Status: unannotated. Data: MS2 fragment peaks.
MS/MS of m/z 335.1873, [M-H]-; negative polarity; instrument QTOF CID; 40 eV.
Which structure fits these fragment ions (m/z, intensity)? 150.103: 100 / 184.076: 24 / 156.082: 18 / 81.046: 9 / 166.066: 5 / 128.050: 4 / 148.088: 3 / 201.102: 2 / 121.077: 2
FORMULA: C20H24N4O
GROUPS: amide; benzene ring; indole; piperidine; pyrazole
SMILES: O=C(CCCc1c[nH]c2ccccc12)N1CCCC(c2ccn[nH]2)C1
NAME: 4-(1H-indol-3-yl)-1-[3-(1H-pyrazol-5-yl)piperidin-1-yl]butan-1-one
